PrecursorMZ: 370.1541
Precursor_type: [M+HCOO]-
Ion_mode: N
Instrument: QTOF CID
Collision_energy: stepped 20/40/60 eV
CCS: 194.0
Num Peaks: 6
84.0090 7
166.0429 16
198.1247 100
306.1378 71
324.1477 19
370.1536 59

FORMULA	C16H24ClN3O2
NAME	1-[3-(3-chlorophenyl)-2-hydroxypropyl]-3-[(piperidin-4-yl)methyl]urea
SMILES	N(CC1CCNCC1)C(=O)NCC(O)Cc1cccc(Cl)c1
